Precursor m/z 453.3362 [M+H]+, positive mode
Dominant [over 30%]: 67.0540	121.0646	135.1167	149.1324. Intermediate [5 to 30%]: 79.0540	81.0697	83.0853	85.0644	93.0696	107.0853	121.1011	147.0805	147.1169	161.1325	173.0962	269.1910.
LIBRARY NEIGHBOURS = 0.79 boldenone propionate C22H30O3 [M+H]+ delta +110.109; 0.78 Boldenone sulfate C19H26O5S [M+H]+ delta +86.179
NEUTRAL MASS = 452.3290
FORMULA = C30H44O3
FRAGMENTS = 149.1324 C11H17+; 135.1167 C10H15+; 121.0646 C8H9O+; 81.0697 C6H9+; 67.0540 C5H7+
GROUPS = ester, ketone, long alkyl chain, steroid-type tetracycle
SMILES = C1CC2C3CCC4=CC(=O)C=CC4(C)C3CCC2(C)C1OC(=O)CCCCCCCCC=C
NAME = Boldenone undecylenate
INSTRUMENT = Orbitrap ID-X
COLLISION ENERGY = NCE 30%
